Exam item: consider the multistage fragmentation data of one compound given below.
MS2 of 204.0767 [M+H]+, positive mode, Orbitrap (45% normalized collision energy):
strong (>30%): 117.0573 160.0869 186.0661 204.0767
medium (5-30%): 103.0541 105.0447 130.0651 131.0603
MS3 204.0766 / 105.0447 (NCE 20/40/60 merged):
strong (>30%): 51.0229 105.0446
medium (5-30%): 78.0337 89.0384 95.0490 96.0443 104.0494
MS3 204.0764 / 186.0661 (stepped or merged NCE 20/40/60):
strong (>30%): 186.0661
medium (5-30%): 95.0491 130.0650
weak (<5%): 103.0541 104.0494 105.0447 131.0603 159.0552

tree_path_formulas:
C10H10N3O2+, minus H2O gives C10H8N3O+
Which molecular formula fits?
C10H9N3O2
SMILES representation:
Cn1cc(C(=O)O)c(-c2cccnc2)n1
Exam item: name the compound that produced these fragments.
1-methyl-3-(pyridin-3-yl)-1H-pyrazole-4-carboxylic acid
